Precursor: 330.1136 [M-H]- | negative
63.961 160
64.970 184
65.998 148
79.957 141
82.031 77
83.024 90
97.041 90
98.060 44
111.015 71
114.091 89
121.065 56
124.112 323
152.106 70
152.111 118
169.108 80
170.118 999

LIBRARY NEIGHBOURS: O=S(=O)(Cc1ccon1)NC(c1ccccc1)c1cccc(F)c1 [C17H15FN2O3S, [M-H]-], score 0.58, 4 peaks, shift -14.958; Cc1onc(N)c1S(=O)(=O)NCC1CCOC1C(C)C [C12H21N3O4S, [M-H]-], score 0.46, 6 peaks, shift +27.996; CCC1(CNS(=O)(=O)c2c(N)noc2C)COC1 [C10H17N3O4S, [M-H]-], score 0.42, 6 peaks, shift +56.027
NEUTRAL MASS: 331.1202
FORMULA: C13H21N3O5S
FRAGMENTS: 170.118 C9H16NO2-; 124.112 C8H14N-; 97.041 C4H5N2O-; 83.024 C3H3N2O-; 79.957 O3S-; 65.998 C3NO-; 64.970 HO2S-; 63.961 O2S-
SMILES: Cc1onc(N)c1S(=O)(=O)N1CCCCC1CCCC(=O)O
INSTRUMENT: Bruker timsTOF Pro 2
COLLISION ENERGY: 60 eV
CCS: 172.4
